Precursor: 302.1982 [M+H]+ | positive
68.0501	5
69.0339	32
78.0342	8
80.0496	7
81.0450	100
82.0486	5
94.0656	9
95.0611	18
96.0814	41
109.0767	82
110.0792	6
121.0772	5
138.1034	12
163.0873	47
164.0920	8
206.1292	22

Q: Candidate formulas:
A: C16H23N5O (+2.2 ppm), C11H23F4N5 (+6.5 ppm), C13H27N5OS (-9.0 ppm); 10 CHNOPSFCl formulas within 10 ppm
Q: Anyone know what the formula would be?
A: C16H23N5O
Q: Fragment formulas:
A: 163.0873 C9H11N2O+, 109.0767 C6H9N2+, 81.0450 C4H5N2+
Q: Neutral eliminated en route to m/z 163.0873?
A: C7H13N3
Q: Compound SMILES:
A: CCn1ccnc1CN1CCCC(c2noc(C3CC3)n2)C1
Q: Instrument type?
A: Bruker timsTOF Pro 2
Q: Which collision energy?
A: 60 eV
Q: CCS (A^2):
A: 173.0
